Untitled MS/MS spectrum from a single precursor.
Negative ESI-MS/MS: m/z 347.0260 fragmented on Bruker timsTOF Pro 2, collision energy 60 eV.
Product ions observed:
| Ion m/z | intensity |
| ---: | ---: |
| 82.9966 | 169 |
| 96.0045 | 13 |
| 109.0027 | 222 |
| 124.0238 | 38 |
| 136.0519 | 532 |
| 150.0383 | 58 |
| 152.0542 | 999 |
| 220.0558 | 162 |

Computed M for [M-H]-: 347.0260 + 1.0073 = 348.0333
10 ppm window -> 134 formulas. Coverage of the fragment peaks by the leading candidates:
C15H13N2O4PS -0.3 ppm, 100%
C9H12F3N2O7P -0.4 ppm, 100%
C16H13ClN2O3S -0.8 ppm, 100%
C12H11F3N4OS2 +1.8 ppm, 100%
Fragment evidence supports C12H11F3N4OS2 and C15H13N2O4PS equally; accepted formula C12H11F3N4OS2 at +1.8 ppm with RDBE 8.
Annotated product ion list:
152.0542 C8H10NS-, loss of C4F3N3OS
150.0383 C8H8NS-, loss of C4H2F3N3OS
82.9966 C4H3S-, loss of C8H7F3N4OS
The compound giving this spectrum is 2-(thiophen-2-yl)-N-[5-(trifluoromethyl)-1,3,4-thiadiazol-2-yl]pyrrolidine-1-carboxamide, C12H11F3N4OS2, SMILES O=C(Nc1nnc(C(F)(F)F)s1)N1CCCC1c1cccs1.
